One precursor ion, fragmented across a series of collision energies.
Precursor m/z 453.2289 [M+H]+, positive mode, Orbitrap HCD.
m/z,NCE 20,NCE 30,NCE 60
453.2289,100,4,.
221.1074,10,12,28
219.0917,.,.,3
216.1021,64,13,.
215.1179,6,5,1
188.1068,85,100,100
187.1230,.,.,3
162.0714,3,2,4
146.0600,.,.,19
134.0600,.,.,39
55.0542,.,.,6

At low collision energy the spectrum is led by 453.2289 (C28H29N4O2+); at high energy, 188.1068 (C12H14NO+) takes over.
{"fragments": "221.1074 C15H13N2+; 216.1021 C13H14NO2+; 188.1068 C12H14NO+; 146.0600 C9H8NO+; 134.0600 C8H8NO+", "formula": "C28H28N4O2", "smiles": "CC(C)C(C(=O)NC(Cc1ccccc1)c1nc2ccccc2[nH]1)N1Cc2ccccc2C1=O"}
